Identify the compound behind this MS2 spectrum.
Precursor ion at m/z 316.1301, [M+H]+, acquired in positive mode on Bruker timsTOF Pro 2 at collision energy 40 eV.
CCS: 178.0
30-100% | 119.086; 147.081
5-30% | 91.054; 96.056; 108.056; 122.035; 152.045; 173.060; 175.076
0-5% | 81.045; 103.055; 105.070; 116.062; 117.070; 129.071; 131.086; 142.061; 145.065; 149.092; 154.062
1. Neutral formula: C16H17N3O4
2. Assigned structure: Cc1cc2c(cc1C)C(C(=O)Nc1ccn(CC(=O)O)n1)CO2
3. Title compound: 2-[3-(5,6-dimethyl-2,3-dihydro-1-benzofuran-3-amido)-1H-pyrazol-1-yl]acetic acid
